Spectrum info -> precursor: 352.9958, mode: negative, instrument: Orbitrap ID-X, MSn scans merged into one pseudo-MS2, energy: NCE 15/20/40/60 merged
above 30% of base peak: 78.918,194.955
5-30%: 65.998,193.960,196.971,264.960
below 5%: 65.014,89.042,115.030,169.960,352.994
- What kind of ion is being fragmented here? [M-H]-
- Best-fit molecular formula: C14H15BrN2O2S
- Is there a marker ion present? 78.918 = bromide
- Give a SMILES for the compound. CC(C)CSc1nc(O)cc(=O)n1-c1ccc(Br)cc1
